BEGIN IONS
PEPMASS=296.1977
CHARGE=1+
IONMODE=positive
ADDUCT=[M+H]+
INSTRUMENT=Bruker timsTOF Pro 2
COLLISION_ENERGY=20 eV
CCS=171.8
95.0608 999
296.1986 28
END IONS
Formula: C15H25N3O3
Smiles: CCOCC1CCCCN1C(=O)COCc1ccnn1C
